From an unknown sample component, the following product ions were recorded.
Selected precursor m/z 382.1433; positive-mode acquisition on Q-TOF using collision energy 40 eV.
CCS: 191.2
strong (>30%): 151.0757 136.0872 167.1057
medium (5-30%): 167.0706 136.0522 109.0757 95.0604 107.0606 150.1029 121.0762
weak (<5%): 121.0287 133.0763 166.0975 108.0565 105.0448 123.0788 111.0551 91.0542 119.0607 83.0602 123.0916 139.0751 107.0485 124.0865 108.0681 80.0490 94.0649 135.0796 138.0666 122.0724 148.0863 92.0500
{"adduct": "[M+H]+", "precursor_ion": "C17H24N3O5S+", "formula": "C17H23N3O5S", "smiles": "O=S(=O)(c1cc(OC)c(OC)cc1C)N1CCOC(c2cnn(C)c2)C1"}
